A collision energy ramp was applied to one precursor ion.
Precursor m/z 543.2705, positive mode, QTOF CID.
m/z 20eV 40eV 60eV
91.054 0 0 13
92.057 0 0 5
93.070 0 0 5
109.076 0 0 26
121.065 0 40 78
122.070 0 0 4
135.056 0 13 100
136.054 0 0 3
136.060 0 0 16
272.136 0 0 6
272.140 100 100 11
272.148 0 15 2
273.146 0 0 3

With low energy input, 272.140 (C15H18N3O2+) is the prominent product ion; with high energy input, 135.056 (C7H7N2O+) is.
Question: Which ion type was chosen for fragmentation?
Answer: [2M+H]+
Question: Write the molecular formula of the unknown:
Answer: C15H17N3O2
Question: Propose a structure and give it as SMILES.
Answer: COc1ccccc1CNC(=O)NCc1cccnc1
